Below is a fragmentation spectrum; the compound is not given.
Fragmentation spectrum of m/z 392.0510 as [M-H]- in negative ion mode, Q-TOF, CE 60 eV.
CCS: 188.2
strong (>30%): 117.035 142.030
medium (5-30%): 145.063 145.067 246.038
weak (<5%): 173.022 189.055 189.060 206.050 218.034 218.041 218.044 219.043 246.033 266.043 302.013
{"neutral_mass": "393.0579", "formula": "C19H14ClF2NO4", "smiles": "C(NC(=O)c1cc(F)c(F)cc1Cl)c1c(C(=O)OCC)oc2ccccc12"}
